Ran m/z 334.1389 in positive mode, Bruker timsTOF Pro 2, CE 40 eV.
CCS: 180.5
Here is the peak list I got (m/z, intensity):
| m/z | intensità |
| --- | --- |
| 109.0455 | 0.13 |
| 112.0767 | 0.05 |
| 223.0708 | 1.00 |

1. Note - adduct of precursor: [M+H]+
2. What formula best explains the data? C17H20FN3OS
3. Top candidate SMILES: Cc1nc(NC(=O)C2CCC(N)C2)sc1Cc1ccccc1F
